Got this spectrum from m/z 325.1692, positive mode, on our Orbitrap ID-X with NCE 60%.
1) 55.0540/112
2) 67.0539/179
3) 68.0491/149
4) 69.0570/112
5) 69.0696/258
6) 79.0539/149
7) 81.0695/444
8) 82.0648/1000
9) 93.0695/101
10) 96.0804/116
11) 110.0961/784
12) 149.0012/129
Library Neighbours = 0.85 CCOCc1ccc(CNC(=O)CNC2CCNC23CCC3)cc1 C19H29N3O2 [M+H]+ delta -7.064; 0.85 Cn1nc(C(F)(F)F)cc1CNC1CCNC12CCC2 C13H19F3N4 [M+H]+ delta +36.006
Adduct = [M+H]+
Formula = C15H24N4O2S
Fragments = 110.0961 C7H12N+; 82.0648 C5H8N+; 81.0695 C6H9+; 69.0696 C5H9+; 67.0539 C5H7+
Smiles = O=S(=O)(NC1CCNC12CCC2)c1ccnn1CC1CCC1
